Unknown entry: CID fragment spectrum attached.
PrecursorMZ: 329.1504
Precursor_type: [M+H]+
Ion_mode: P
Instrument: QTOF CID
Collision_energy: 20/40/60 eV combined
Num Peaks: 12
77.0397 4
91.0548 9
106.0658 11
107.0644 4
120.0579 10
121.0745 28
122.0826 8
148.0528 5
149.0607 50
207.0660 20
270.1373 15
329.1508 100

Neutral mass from [M+H]+: 329.1504 - 1.0073 = 328.1431 Da.
Of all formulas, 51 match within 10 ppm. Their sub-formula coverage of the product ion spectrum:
C15H21FN2O5 -1.0 ppm, 64%
C18H20N2O4 +2.5 ppm, 73%
C13H21ClN6O2 +5.1 ppm, 73%
C15H24N2O4S -7.8 ppm, 66%
Coverage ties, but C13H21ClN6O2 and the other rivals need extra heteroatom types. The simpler C18H20N2O4 is right (+2.5 ppm; RDBE 10).
Identify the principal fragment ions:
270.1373 C16H18N2O2+, loss of C2H3O2
207.0660 C11H11O4+, loss of C7H10N2
149.0607 C9H9O2+, loss of C9H12N2O2
148.0528 C9H8O2+, loss of C9H13N2O2
120.0579 C8H8O+, loss of C10H13N2O3
106.0658 C7H8N+, loss of C11H13NO4
91.0548 C7H7+, loss of C11H14N2O4
Rough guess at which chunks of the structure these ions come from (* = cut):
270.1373 *Oc1c(C)cc(C(=O)NC(C)c2cccnc2)cc1C
207.0660 *C(=O)c1cc(C)c(OCC(=O)O)c(C)c1
149.0607 *Oc1c(C)cc(C(*)=O)cc1C
148.0528 *Oc1c(C)cc(C(*)=O)cc1C
Which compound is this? 2-(2,6-dimethyl-4-{[1-(pyridin-3-yl)ethyl]carbamoyl}phenoxy)acetic acid, C18H20N2O4, SMILES Cc1cc(C(=O)NC(C)c2cccnc2)cc(C)c1OCC(=O)O.
